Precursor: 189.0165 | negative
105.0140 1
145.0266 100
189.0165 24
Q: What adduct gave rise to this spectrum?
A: [M-H]-
Q: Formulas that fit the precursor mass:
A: C6H2N6O2 (-0.8 ppm), C6H10N2OS2 (+1.7 ppm), C8H5F3O2 (-2.0 ppm), C11H4F2O (+4.0 ppm)
Q: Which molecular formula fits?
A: C8H5F3O2
Q: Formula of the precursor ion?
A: C8H4F3O2-
Q: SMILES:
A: O=C(O)c1cccc(C(F)(F)F)c1
Q: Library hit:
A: 3-(Trifluoromethyl)benzoic acid
Q: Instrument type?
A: Orbitrap ID-X
Q: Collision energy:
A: merged NCE 20/30/60
